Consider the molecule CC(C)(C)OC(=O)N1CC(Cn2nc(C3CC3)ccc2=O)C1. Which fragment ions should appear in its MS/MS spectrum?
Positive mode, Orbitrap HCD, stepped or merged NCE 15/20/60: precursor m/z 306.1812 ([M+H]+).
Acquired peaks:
WEAK (below 5%): 67.054 [C5H7+], 70.065 [C4H8N+], 121.052 [C7H7NO+], 206.129 [C11H16N3O+]
MEDIUM (5-30%): 95.049, 137.071 [C7H9N2O+], 149.071 [C8H9N2O+], 177.102 [C10H13N2O+], 189.102 [C11H13N2O+]
STRONG (above 30% of base peak): 250.118 [C12H16N3O3+]
